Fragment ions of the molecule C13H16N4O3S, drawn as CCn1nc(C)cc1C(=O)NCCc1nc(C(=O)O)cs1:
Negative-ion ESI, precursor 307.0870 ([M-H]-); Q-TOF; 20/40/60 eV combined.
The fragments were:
263.0964	795	C12H15N4OS-
223.0744	72
205.1110	40
178.0974	44	C9H12N3O-
177.0796	64
176.0833	999
152.0832	121	C7H10N3O-
148.0503	39	C7H6N3O-
CCS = 194.2
